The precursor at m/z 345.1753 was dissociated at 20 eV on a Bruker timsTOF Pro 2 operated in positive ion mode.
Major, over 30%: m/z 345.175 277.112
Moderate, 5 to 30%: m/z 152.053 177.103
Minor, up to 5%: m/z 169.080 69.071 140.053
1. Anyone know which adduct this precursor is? [M+H]+
2. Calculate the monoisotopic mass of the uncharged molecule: 344.1671
3. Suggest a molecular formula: C18H24N4OS
4. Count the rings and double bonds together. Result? 9
5. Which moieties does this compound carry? amide; pyrrolidine; pyrazole; thiazole
6. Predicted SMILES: Cc1nc(C2CCCN2C(=O)c2cc(C)n(C(C)C3CC3)n2)cs1
